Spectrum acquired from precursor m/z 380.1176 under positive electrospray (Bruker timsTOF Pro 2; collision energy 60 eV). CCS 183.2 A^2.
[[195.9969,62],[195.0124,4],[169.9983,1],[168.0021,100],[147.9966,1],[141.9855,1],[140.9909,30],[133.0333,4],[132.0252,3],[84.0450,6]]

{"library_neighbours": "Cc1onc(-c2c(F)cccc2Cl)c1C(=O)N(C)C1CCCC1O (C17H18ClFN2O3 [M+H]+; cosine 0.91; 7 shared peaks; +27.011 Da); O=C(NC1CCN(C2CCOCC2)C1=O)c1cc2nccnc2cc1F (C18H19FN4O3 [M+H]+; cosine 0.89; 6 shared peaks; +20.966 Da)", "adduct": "[M+H]+", "formula": "C18H19ClFN3O3", "fragments": "195.9969 C9H4ClFNO+; 195.0124 C9H5ClFN2+; 168.0021 C8H4ClFN+; 84.0450 C4H6NO+", "smiles": "Cc1onc(-c2c(F)cccc2Cl)c1C(=O)NC1CCN(C(C)C)C1=O"}
